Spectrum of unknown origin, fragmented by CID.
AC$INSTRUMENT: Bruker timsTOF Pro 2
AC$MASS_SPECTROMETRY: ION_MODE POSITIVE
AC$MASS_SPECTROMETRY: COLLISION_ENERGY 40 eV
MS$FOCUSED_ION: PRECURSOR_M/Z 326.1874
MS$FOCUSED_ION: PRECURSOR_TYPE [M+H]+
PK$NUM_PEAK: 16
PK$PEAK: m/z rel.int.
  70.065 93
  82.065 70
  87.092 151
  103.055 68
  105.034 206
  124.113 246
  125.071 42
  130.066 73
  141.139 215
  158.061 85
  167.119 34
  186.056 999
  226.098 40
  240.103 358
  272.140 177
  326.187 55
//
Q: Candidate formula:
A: C19H23N3O2
Q: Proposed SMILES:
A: O=C(Cc1cc(-c2ccccc2)on1)NC1CCN(CC2CC2)C1
